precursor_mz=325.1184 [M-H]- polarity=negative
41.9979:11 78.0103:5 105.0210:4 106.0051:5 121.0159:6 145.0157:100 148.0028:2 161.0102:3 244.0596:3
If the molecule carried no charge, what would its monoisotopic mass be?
326.1267
Formulas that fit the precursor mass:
C13H19ClN6O2 (-0.4 ppm), C18H18N2O4 (-3.0 ppm), C9H20FN6O4P (-3.3 ppm), C8H19ClF4N6O (+3.6 ppm); 27 CHNOPSFCl formulas within 5 ppm
From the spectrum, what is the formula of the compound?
C18H18N2O4
Give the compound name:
2-(2-furylmethyl)-N-isobutyl-1,3-dioxo-5-isoindolinecarboxamide
Any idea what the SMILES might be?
CC(C)CNC(=O)c1ccc2c(c1)C(=O)N(Cc1ccco1)C2=O
Which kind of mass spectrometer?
Orbitrap ID-X
CE:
NCE 60%
